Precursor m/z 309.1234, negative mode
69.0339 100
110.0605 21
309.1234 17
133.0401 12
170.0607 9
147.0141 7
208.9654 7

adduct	[M-H]-
formula	C18H18N2O3
smiles	Cc1noc(C)c1CC(=O)NCc1ccc(-c2ccoc2)cc1
instrument	Orbitrap ID-X
collision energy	NCE 30
